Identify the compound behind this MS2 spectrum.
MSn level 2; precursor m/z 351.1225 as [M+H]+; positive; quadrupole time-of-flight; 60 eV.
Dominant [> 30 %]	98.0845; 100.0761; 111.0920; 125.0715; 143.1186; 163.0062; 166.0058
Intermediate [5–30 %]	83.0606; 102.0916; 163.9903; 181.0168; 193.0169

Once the [M+H]+ adduct is accounted for, M = 351.1225 - 1.0073 = 350.1152 Da.
Taking C16H19ClN4O3 from the 100 candidates at 10 ppm (+1.9 ppm error, RDBE 9).
Fragment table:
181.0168 C8H6ClN2O+, loss of C8H14N2O2
163.9903 C8H3ClNO+, loss of C8H17N3O2
163.0062 C8H4ClN2+, loss of C8H16N2O3
143.1186 C7H15N2O+, loss of C9H5ClN2O2
125.0715 C6H9N2O+, loss of C10H11ClN2O2
111.0920 C6H11N2+, loss of C10H9ClN2O3
102.0916 C5H12NO+, loss of C11H8ClN3O2
100.0761 C5H10NO+, loss of C11H10ClN3O2
98.0845 C5H10N2+, loss of C11H10ClN2O3
Pieces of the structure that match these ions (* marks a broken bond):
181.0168 *c1nc2ccc(Cl)cc2c(=O)[nH]1
102.0916 *CCN(*)CCOC
100.0761 *CCN(*)CCOC
So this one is 6-chloro-2-{[4-(2-methoxyethyl)-3-oxopiperazin-1-yl]methyl}-3,4-dihydroquinazolin-4-one, C16H19ClN4O3, with SMILES O=c1[nH]c(CN2CCN(CCOC)C(=O)C2)nc2ccc(Cl)cc12.
